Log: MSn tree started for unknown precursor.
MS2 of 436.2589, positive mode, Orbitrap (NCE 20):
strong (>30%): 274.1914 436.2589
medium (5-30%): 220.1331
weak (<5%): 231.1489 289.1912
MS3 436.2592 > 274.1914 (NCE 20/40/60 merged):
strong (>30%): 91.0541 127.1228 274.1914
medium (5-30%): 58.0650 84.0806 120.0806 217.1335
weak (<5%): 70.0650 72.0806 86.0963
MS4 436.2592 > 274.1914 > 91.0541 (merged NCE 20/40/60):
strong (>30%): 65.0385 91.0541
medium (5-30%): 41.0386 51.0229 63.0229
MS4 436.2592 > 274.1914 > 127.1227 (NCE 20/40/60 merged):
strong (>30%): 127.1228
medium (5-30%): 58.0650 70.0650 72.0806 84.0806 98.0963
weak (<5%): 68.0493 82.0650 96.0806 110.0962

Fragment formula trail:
C26H34N3O3+ -(C10H10O2)-> C16H24N3O+ -(C9H17N3O)-> C7H7+
C26H34N3O3+ -(C10H10O2)-> C16H24N3O+ -(C9H9NO)-> C7H15N2+
Note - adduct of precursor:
[M+H]+
Which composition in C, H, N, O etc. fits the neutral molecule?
C26H33N3O3
Best-matching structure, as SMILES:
COc1ccccc1CCC(=O)N1CCCN(C2CCN(Cc3ccccc3)C2=O)CC1
Annotated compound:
1-BENZYL-3-{4-[3-(2-METHOXYPHENYL)PROPANOYL]-1,4-DIAZEPAN-1-YL}PYRROLIDIN-2-ONE
